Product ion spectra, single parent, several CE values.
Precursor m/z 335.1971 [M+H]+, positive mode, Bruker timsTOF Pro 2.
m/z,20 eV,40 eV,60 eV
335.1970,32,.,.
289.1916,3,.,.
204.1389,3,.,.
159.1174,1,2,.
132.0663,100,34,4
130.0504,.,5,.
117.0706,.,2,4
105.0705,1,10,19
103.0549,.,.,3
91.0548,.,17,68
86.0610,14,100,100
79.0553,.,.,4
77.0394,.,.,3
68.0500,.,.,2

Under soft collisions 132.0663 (C5H10NO3+) leads; under hard collisions 86.0610 (C4H8NO+) leads.
Determine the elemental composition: C18H26N2O4. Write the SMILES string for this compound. CC(C)C(CNC(=O)N1CCOC(C(=O)O)C1)Cc1ccccc1. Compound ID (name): 4-[(2-benzyl-3-methylbutyl)carbamoyl]morpholine-2-carboxylic acid.
